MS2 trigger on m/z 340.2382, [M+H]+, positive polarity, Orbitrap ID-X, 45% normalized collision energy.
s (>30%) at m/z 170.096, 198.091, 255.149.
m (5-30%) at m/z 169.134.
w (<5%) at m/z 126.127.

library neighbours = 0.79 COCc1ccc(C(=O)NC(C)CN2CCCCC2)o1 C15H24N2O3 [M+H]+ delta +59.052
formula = C21H29N3O
name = 2-[1-(4-METHYLPHENYL)-1H-PYRROL-2-YL]-N-[3-(PIPERIDIN-1-YL)PROPYL]ACETAMIDE
smiles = Cc1ccc(-n2cccc2CC(=O)NCCCN2CCCCC2)cc1
